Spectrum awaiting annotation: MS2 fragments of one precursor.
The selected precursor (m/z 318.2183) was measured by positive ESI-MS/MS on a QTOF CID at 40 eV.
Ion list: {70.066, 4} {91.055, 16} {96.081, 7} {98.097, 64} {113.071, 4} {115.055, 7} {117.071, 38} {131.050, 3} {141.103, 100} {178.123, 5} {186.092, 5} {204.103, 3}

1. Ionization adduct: [M+H]+
2. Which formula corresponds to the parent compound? C18H27N3O2
3. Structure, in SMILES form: CN1CCC(NC(=O)N2CCOC(Cc3ccccc3)C2)CC1
4. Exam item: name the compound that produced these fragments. 2-benzyl-N-(1-methylpiperidin-4-yl)morpholine-4-carboxamide
